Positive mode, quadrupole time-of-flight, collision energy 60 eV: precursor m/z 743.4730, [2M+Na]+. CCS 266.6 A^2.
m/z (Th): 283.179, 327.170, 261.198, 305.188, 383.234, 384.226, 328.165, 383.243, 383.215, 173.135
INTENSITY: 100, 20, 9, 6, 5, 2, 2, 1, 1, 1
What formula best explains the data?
C21H32N2O3
What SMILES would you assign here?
Cc1cccc(CC(=O)N2CC(C)C(C)(CNC(=O)OC(C)(C)C)C2)c1
Annotated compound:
tert-butyl N-{[(3R,4S)-3,4-dimethyl-1-[2-(3-methylphenyl)acetyl]pyrrolidin-3-yl]methyl}carbamate
